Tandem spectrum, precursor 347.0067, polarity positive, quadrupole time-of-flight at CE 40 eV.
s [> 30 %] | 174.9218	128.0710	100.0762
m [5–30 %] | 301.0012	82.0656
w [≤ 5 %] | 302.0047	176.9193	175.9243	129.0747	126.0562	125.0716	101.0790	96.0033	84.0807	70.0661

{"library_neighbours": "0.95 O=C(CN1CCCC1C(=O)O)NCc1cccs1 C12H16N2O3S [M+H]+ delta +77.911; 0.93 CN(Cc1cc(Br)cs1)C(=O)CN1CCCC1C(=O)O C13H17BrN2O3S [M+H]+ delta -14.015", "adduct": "[M+H]+", "formula": "C12H15BrN2O3S", "precursor_ion": "C12H16BrN2O3S+", "fragments": "301.0012 C11H14BrN2OS+, 174.9218 C5H4BrS+, 128.0710 C6H10NO2+, 100.0762 C5H10NO+, 84.0807 C5H10N+, 82.0656 C5H8N+", "rdbe": "6", "smiles": "O=C(CN1CCCC1C(=O)O)NCc1cc(Br)cs1"}
